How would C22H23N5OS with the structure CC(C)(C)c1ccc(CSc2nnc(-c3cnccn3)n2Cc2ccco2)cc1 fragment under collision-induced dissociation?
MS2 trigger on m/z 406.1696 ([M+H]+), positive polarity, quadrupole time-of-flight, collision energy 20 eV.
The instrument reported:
mass	I(rel)	ion
81.034	39	C5H5O+
147.117	100	C11H15+
227.144	19
406.171	45	C22H24N5OS+
Ion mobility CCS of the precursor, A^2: 196.9
